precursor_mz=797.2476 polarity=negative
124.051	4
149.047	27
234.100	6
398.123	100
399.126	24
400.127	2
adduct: [2M-H]-
neutral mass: 399.1291
formula: C17H17N7O5
smiles: Cn1cc(-c2nc(C3COCCN3C(=O)Nc3cccc([N+](=O)[O-])c3)no2)cn1
instrument: Bruker timsTOF Pro 2
collision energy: stepped 20/40/60 eV
ccs: 261.2
